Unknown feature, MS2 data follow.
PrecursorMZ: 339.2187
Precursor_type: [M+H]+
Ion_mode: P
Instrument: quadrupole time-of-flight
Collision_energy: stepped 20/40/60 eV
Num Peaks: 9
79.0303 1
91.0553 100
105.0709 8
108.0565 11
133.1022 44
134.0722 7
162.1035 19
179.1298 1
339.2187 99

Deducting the [M+H]+ adduct from the precursor gives 339.2187 - 1.0073 = 338.2114 Da.
Elemental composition C20H26N4O (+2.3 ppm, RDBE 10), picked from 24 formulas within 10 ppm.
Fragments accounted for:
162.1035 C9H12N3+, loss of C11H15NO
134.0722 C7H8N3+, loss of C13H19NO
133.1022 C10H13+, loss of C10H14N4O
108.0565 C5H6N3+, loss of C15H21NO
91.0553 C7H7+, loss of C13H20N4O; benzyl/tropylium
Compound: CC(C)(Cc1ccccc1)C(=O)NC1CCN(c2ncccn2)CC1; Formula: C20H26N4O
